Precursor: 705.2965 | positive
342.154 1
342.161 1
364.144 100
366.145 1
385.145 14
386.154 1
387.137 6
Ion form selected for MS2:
[2M+Na]+
Neutral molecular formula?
C19H20FN3O2
Instrument:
Bruker timsTOF Pro 2
Collision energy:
40 eV
CCS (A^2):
261.8
